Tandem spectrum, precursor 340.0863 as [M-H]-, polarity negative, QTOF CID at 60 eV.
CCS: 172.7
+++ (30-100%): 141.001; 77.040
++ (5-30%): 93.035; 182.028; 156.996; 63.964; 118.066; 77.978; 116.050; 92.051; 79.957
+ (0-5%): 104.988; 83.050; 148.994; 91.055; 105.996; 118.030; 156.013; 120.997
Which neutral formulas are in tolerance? C15H19NO6S (+0.8 ppm), C12H20FNO7S (-2.6 ppm), C7H19Cl2F2N7O2 (-2.8 ppm), C13H17Cl2N7 (+3.9 ppm); 78 CHNOPSFCl formulas within 10 ppm. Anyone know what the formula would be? C15H19NO6S. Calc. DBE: 7. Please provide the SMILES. O=C(O)c1ccccc1S(=O)(=O)N1CCOC2(CCOCC2)C1. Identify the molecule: 2-{1,9-dioxa-4-azaspiro[5.5]undecane-4-sulfonyl}benzoic acid.
